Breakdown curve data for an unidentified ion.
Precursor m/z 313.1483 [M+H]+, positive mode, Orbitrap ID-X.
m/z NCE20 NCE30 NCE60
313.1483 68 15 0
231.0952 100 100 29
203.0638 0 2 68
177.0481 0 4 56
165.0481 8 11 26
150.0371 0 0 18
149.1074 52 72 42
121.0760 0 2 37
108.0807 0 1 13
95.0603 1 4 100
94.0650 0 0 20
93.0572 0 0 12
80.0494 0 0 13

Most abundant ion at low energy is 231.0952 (C13H15N2S+); at high energy it is 95.0603 (C5H7N2+).
Q: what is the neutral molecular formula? C17H20N4S. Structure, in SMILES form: Cc1cccc2sc(N3CCCCC3c3cnn(C)c3)nc12.
